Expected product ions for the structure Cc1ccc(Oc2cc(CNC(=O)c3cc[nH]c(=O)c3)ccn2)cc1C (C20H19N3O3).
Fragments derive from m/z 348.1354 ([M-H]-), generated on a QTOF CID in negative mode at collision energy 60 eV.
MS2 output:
| m/e | Relative intensity | annotation |
| :--- | :--- | :--- |
| 121.0664 | 100 | C8H9O- |
| 94.0303 | 49 | C5H4NO- |
| 66.0356 | 5 | C4H4N- |
CCS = 180.1
